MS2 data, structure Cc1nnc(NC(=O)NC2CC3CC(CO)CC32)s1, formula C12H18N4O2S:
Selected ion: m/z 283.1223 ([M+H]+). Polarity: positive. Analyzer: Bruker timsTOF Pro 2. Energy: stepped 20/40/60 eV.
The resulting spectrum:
75.0012 = 164
79.0543 = 38 <C6H7+>
99.0012 = 54 <C3H3N2S+>
116.0280 = 999 <C3H6N3S+>
159.0337 = 30 <C4H7N4OS+>
283.1233 = 43 <C12H19N4O2S+>
